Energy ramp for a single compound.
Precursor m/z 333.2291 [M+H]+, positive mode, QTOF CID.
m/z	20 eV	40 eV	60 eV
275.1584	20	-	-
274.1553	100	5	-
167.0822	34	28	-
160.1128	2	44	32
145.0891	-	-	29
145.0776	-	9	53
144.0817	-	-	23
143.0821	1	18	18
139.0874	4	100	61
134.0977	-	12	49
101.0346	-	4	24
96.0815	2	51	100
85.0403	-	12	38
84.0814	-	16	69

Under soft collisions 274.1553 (C15H20N3O2+) leads; under hard collisions 96.0815 (C6H10N+) leads.
1. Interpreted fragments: 274.1553 C15H20N3O2+, 167.0822 C8H11N2O2+, 160.1128 C11H14N+, 145.0891 C10H11N+, 144.0817 C10H10N+, 143.0821 C6H11N2O2+, 139.0874 C7H11N2O+, 134.0977 C9H12N+
2. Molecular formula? C18H28N4O2
3. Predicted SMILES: CCCNC(=O)NC(=O)CN1CCC(Nc2ccc(C)cc2)CC1
4. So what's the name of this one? 1-(2-{4-[(4-methylphenyl)amino]piperidin-1-yl}acetyl)-3-propylurea
